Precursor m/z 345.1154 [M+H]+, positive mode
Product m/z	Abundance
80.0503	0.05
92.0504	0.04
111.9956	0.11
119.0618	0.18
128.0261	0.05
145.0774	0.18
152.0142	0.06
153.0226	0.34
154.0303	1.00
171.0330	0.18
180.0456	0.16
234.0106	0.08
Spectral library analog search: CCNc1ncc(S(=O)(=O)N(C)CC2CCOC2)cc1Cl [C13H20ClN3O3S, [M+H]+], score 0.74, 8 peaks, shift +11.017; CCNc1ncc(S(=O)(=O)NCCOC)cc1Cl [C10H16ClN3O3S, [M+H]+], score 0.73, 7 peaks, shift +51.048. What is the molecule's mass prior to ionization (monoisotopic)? 344.1074. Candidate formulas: C10H22FN4O4PS (-0.6 ppm), C14H21ClN4O2S (+2.2 ppm), C20H13FN4O (+2.3 ppm), C13H23Cl2FN2O3 (+3.3 ppm), C20H16N4S (-4.2 ppm); 86 CHNOPSFCl formulas within 10 ppm. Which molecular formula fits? C14H21ClN4O2S. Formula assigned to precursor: C14H22ClN4O2S+. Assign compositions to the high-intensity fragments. 234.0106 C7H9ClN3O2S+; 111.9956 C5H3ClN+; 92.0504 C6H6N+; 80.0503 C5H6N+. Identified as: 3-chloro-5-[(4-cyclopropylpiperazin-1-yl)sulfonyl]-N-ethylpyridin-2-amine. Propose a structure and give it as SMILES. CCNc1ncc(S(=O)(=O)N2CCN(C3CC3)CC2)cc1Cl. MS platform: Bruker timsTOF Pro 2. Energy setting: 60 eV. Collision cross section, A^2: 182.5.
